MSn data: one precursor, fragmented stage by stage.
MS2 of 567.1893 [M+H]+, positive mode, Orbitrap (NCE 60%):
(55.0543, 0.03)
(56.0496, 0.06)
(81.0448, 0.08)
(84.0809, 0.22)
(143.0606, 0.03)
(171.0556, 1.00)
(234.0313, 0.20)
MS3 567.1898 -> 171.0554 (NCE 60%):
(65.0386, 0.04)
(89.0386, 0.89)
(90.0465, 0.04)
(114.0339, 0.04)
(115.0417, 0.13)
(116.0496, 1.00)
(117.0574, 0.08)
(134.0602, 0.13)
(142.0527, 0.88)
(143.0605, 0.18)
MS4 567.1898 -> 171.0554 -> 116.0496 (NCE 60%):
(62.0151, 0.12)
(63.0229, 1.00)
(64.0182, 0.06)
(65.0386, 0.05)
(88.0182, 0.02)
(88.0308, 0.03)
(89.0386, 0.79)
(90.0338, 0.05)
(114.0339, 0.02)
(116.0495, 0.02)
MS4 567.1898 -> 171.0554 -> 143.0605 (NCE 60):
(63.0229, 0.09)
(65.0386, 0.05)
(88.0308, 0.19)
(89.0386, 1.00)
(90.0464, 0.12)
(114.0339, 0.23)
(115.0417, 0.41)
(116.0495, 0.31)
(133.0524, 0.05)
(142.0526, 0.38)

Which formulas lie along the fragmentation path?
C27H26F3N8OS+ -(C17H19F3N6S)-> C10H7N2O+ -(C2HNO)-> C8H6N+
C27H26F3N8OS+ -(C17H19F3N6S)-> C10H7N2O+ -(CO)-> C9H7N2+
- Provide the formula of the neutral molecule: C27H25F3N8OS
- Translate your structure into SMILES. c1(O)cc2c(cc1CN1CCC(Nc3ncnc4sc(CC(F)(F)F)cc34)CC1)cc(C#N)n2Cc1cn[nH]c1
